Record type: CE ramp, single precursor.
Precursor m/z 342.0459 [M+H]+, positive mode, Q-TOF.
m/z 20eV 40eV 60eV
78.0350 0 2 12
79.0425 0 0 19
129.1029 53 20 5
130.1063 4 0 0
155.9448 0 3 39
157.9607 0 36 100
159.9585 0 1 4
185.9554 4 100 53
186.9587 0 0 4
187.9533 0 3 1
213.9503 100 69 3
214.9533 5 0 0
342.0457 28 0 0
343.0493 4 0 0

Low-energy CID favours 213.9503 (C7H5BrNO2+), whereas high-energy CID favours 157.9607 (C5H5BrN+).
From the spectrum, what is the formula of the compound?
C13H16BrN3O3
Report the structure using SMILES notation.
O=C(Cn1cc(Br)ccc1=O)N1CCOC2CNCC21
Title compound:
1-{2-[(4aR,7aS)-octahydropyrrolo[3,4-b][1,4]oxazin-4-yl]-2-oxoethyl}-5-bromo-1,2-dihydropyridin-2-one
